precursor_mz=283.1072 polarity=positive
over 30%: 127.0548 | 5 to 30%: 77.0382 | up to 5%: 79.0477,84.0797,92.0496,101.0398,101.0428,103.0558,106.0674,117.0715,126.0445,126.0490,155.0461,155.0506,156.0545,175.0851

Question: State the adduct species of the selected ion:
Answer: [M+H]+
Question: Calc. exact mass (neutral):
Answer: 282.1004
Question: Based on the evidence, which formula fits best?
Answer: C16H14N2O3
Question: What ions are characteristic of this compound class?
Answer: 77.0382 = phenyl
Question: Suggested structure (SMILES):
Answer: c1c(C(=O)NC2CCC(=O)NC2=O)ccc2ccccc12
Question: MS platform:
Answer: Bruker timsTOF Pro 2
Question: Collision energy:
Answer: 60 eV
Question: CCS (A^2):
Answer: 164.3
